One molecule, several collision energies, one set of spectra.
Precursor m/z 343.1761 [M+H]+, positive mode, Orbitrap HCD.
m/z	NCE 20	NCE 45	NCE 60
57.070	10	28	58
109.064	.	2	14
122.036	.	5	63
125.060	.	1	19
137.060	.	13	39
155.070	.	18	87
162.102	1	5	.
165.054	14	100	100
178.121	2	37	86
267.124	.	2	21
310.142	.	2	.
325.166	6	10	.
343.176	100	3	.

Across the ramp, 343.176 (C18H23N4O3+) is the base peak at the low end and 165.054 (C9H9O3+) at the high end.
Question: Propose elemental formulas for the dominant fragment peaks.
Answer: 267.124 C15H15N4O+, 178.121 C9H14N4+, 165.054 C9H9O3+, 137.060 C8H9O2+, 125.060 C7H9O2+, 122.036 C7H6O2+, 109.064 C7H9O+, 57.070 C4H9+
Question: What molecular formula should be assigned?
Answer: C18H22N4O3
Question: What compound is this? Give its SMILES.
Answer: COc1cc(OC)cc(C(=O)NCc2ccnc(N3CCCC3)n2)c1
